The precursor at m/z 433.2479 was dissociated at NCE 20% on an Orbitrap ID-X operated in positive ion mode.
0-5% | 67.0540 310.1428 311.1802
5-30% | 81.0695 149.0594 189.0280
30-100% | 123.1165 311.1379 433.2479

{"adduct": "[M+H]+", "formula": "C22H32F4N2O2", "smiles": "CC(NC(=O)C(F)(F)C(F)(F)C(=O)NC(C)C1CC2CCC1C2)C1CC2CCC1C2"}
